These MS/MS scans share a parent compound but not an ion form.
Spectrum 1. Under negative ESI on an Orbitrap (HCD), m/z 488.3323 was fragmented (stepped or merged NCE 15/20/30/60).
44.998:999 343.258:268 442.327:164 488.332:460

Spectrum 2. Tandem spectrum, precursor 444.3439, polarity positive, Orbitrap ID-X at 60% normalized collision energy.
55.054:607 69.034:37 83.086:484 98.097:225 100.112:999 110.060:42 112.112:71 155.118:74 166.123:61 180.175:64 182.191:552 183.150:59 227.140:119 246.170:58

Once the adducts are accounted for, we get 443.3341 from 488.3323 as [M+HCOO]-, 443.3366 from 444.3439 as [M+H]+.
{"formula": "C23H45N3O5", "fragments": "from the [M+H]+ precursor, 182.191 C12H24N+; 100.112 C6H14N+; 98.097 C6H12N+; 83.086 C6H11+; 55.054 C4H7+", "smiles": "C1(O)CN(CCCCCCN(C(=O)NC(C)(C)C)C2CCCCC2)C(CO)C(O)C1O"}
